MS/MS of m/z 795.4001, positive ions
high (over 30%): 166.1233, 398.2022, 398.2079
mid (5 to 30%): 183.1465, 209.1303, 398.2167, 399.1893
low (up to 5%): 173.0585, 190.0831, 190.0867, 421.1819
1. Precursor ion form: [2M+H]+
2. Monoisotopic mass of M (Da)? 397.1977
3. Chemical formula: C20H26F3N3O2
4. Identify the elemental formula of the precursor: C40H53F6N6O4+
5. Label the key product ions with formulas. 190.0867 C11H12NO2+; 190.0831 C9H11F3N+
6. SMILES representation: O=C(NCc1ccccc1CC(F)(F)F)NC1CCCC(N2CCCC2=O)C1
7. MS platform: Bruker timsTOF Pro 2
8. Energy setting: 40 eV
